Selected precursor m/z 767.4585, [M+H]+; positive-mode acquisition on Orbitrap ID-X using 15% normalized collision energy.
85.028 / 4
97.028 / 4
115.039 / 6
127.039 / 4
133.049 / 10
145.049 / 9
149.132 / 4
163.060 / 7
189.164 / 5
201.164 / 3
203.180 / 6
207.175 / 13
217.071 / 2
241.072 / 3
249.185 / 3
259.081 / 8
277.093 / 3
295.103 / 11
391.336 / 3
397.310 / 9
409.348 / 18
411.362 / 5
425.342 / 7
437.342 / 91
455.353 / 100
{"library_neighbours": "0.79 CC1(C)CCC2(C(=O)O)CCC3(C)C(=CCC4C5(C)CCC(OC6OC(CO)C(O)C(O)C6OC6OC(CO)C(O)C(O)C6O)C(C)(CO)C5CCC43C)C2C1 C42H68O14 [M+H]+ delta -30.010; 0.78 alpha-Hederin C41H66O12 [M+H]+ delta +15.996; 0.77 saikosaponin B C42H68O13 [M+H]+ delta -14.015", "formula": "C41H66O13", "fragments": "455.353 C30H47O3+; 437.342 C30H45O2+; 409.348 C29H45O+; 295.103 C11H19O9+; 207.175 C14H23O+", "class": "Triterpenoids", "np_class": "Terpenoids > Triterpenoids", "smiles": "CC1(C)CCC2(C(=O)O)CCC3(C)C(=CCC4C5(C)CCC(OC6OCC(O)C(O)C6OC6OC(CO)C(O)C(O)C6O)C(C)(CO)C5CCC43C)C2C1", "name": "Cauloside C"}
